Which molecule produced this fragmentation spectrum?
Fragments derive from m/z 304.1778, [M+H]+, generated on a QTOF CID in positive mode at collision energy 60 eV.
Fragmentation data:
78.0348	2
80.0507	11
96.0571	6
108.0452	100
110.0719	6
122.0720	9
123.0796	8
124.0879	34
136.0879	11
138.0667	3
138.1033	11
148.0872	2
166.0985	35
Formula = C15H21N5O2
Smiles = Cc1n[nH]c(C2CCOC2CN(C)C(=O)c2cc[nH]c2C)n1
